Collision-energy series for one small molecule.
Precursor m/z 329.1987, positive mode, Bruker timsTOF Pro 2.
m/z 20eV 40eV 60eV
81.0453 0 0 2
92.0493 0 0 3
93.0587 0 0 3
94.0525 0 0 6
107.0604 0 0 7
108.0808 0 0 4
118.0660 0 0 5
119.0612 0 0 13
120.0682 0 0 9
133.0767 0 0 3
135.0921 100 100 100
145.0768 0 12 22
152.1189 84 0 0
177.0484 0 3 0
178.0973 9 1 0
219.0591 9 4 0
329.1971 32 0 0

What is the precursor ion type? [M+H]+. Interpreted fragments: 152.1189 C8H14N3+; 145.0768 C9H9N2+; 135.0921 C8H11N2+; 119.0612 C7H7N2+. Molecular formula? C18H24N4O2. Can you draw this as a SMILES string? CCCOc1cccc(NC(=O)NCc2cn3c(n2)CCCC3)c1.
